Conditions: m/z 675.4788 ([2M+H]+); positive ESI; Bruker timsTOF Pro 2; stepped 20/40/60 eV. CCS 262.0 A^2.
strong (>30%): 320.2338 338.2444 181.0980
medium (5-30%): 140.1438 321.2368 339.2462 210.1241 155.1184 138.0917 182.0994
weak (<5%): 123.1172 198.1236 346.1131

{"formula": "C18H31N3O3", "smiles": "Cc1noc(C)c1C(C)CNC(=O)NCC(C)(O)C1CCCCC1", "name": "1-(2-cyclohexyl-2-hydroxypropyl)-3-[2-(3,5-dimethyl-1,2-oxazol-4-yl)propyl]urea"}
